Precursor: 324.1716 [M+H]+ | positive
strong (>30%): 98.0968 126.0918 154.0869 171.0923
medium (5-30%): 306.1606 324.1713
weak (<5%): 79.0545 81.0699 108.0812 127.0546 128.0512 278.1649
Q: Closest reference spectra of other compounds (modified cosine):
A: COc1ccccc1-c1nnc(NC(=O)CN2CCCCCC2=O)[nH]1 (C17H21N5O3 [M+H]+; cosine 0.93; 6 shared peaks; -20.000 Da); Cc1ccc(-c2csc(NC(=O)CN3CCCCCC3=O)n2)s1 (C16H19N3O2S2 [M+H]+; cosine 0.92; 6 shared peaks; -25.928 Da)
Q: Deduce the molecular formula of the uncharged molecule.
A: C19H21N3O2
Q: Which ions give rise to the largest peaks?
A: 154.0869 C8H12NO2+; 126.0918 C7H12NO+; 98.0968 C6H12N+
Q: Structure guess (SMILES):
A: O=C(CN1CCCCCC1=O)Nc1ccc(-c2ccccc2)cn1
Q: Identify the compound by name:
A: 2-(2-oxoazepan-1-yl)-N-(5-phenylpyridin-2-yl)acetamide
Q: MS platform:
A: Bruker timsTOF Pro 2
Q: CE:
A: 20/40/60 eV combined
Q: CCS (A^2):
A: 182.6
